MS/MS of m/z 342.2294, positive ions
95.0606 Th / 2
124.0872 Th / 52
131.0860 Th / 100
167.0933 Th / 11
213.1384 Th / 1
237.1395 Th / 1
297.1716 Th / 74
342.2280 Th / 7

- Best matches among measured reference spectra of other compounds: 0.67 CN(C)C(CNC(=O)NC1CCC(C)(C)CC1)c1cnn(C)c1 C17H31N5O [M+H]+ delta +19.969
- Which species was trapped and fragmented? [M+H]+
- Which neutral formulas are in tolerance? C11H29ClFN9 (+0.8 ppm), C19H27N5O (+1.7 ppm), C19H35NS2 (+3.0 ppm), C13H32ClN5O3 (+8.1 ppm), C12H32N5O4P (+8.6 ppm); 18 CHNOPSFCl formulas within 10 ppm
- From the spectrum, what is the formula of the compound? C19H27N5O
- Compound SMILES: CN(C)C(CNC(=O)NCc1ccc2c(c1)CCC2)c1cnn(C)c1
- MS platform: Bruker timsTOF Pro 2
- Collision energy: 20 eV
- CCS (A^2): 187.8
